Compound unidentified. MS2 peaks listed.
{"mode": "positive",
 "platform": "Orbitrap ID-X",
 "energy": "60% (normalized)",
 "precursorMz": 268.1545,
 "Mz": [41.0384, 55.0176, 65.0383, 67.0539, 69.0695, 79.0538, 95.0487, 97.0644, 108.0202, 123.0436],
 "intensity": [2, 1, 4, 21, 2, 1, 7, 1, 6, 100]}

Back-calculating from [M+H]+, 268.1545 - 1.0073 yields a neutral mass of 267.1472 Da.
For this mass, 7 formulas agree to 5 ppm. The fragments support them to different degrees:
C14H21NO4 +0.6 ppm, 100%
C7H21N7O2S -1.9 ppm, 19%
C9H22ClN5O2 +3.8 ppm, 71%
C15H17N5 -4.4 ppm, 21%
Going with C14H21NO4 here - most fragments fit it, +0.6 ppm off, RDBE 5.
Diagnostic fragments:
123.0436 C7H7O2+, loss of C7H15NO2
108.0202 C6H4O2+, loss of C8H18NO2
95.0487 C6H7O+, loss of C8H15NO3
67.0539 C5H7+, loss of C9H15NO4
65.0383 C5H5+, loss of C9H17NO4
Substructures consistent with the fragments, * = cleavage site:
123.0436 *C(=O)c1ccoc1CC
108.0202 *Cc1occc1C(*)=O
95.0487 *c1ccoc1CC
The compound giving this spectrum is 2-ethyl-N-[(4-hydroxyoxan-4-yl)methyl]-N-methylfuran-3-carboxamide, C14H21NO4, SMILES CCc1occc1C(=O)N(C)CC1(O)CCOCC1.
